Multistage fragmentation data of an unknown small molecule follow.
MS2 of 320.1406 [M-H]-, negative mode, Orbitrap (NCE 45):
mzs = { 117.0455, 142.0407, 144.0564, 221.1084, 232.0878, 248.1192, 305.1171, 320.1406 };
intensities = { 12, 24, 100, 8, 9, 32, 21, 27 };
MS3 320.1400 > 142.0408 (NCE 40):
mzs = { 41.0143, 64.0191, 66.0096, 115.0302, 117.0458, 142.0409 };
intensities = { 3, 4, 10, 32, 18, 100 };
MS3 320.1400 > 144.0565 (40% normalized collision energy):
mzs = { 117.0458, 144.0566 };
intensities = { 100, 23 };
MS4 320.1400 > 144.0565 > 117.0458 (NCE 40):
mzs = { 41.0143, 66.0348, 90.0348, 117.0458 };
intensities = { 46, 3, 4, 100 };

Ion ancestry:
C19H18N3O2- -(C11H14O2)-> C8H4N3-
C19H18N3O2- -(C11H12O2)-> C8H6N3- -(CHN)-> C7H5N2-
Formula: C19H19N3O2
Name: ethyl 4-[(1-phenylethyl)amino]quinazoline-2-carboxylate
Smiles: CCOC(=O)c1nc(NC(C)c2ccccc2)c2ccccc2n1
